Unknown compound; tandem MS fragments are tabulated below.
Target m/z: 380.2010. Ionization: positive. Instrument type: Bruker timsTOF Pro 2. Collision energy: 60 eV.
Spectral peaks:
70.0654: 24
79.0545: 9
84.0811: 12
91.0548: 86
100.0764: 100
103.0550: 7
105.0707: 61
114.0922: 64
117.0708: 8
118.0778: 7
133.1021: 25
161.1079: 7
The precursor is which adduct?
[M+H]+
Formula:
C19H29N3O3S
Any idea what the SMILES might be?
CCC(C)c1ccc(S(=O)(=O)N(CCC#N)CCN2CCOCC2)cc1
